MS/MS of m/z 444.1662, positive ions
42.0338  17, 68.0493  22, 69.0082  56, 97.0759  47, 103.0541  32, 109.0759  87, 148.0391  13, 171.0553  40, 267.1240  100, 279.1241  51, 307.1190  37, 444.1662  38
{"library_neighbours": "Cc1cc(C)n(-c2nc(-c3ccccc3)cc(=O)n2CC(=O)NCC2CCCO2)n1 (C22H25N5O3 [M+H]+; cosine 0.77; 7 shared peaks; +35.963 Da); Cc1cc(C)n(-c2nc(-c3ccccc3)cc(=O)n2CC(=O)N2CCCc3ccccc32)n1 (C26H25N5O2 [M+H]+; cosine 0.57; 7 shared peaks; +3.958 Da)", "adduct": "[M+H]+", "formula": "C24H21N5O4", "fragments": "279.1241 C16H15N4O+, 267.1240 C15H15N4O+, 97.0759 C5H9N2+", "smiles": "Cc1cc(C)n(-c2nc(-c3ccccc3)cc(=O)n2CC(=O)Nc2ccc3c(c2)OCO3)n1", "instrument": "Orbitrap ID-X, MSn scans merged into one pseudo-MS2", "collision_energy": "merged NCE 20/30/40/60"}
